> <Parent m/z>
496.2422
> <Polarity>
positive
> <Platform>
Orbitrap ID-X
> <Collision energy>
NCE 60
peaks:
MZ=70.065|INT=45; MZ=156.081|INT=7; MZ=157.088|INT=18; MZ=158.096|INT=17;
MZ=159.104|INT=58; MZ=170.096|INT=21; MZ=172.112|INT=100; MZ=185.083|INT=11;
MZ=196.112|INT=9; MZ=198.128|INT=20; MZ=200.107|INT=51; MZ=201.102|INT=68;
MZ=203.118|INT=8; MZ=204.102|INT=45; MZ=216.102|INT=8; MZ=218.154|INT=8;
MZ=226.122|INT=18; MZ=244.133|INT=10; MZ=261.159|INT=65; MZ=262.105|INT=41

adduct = [M+H]+
formula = C25H32F3N3O4
fragments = 261.159 C15H21N2O2+; 201.102 C12H13N2O+; 172.112 C12H14N+
groups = amide, alcohol, secondary amine, aniline nitrogen, benzene ring, trifluoromethyl
smiles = c1(CC(C)NCCOc2ccccc2OCC(F)(F)F)cc2c(c(C(N)=O)c1)N(CCCO)CC2
name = Silodosin
